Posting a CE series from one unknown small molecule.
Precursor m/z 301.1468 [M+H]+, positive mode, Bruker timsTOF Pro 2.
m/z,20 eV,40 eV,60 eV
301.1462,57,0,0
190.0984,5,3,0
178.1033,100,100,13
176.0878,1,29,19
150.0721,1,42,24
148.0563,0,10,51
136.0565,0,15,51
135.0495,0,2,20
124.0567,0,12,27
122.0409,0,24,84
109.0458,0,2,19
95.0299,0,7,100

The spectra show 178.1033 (C11H13FN+) as the strongest signal at low energy, with 95.0299 (C6H4F+) taking its place at high energy.
1. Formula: C16H17FN4O
2. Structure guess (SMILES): O=C(NC1CCCN(c2cccc(F)c2)C1)c1cnccn1
